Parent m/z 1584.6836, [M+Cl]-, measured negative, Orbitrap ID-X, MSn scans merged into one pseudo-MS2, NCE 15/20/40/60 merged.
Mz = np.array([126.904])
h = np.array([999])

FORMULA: C35H44I6N6O15
PRECURSOR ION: C35H44ClI6N6O15-
FRAGMENTS: 126.904 I-
DIAGNOSTIC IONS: 126.904 = iodide
RDBE: 14
CLASS: Benzene and substituted derivatives / Benzoic acids and derivatives
NAME: iodixanol
SMILES: OC(CO)CNC(=O)c1c(I)c(C(=O)NCC(O)CO)c(I)c(N(CC(O)CN(C(C)=O)c2c(I)c(C(=O)NCC(O)CO)c(I)c(C(=O)NCC(O)CO)c2I)C(C)=O)c1I
